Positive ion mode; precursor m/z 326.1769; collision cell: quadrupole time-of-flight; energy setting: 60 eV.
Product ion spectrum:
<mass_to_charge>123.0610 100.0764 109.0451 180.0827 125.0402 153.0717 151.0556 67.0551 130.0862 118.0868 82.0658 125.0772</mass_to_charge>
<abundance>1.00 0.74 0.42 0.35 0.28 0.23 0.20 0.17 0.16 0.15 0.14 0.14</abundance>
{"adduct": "[M+H]+", "formula": "C17H24FNO4", "smiles": "OC(COC1CCOCC1)CN1CCOc2cccc(F)c2C1"}
